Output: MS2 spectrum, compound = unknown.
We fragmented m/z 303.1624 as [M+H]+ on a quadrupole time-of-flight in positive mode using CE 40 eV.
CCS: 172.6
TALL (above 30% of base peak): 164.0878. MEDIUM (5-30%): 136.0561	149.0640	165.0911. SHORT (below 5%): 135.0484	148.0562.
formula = C16H19FN4O
smiles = Cc1cc(NC(=O)CN2CCCc3cc(F)ccc32)n(C)n1
name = N-(1,3-dimethyl-1H-pyrazol-5-yl)-2-(6-fluoro-1,2,3,4-tetrahydroquinolin-1-yl)acetamide
